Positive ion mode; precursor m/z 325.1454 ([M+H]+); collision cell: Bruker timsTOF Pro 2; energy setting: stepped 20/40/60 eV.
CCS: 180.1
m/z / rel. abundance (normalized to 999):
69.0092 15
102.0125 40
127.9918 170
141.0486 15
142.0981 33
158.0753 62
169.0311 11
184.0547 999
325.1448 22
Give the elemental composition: C13H20N6O2S
Proposed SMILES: Cc1noc(C(C)(C)NC(=O)Nc2nnc(C(C)(C)C)s2)n1
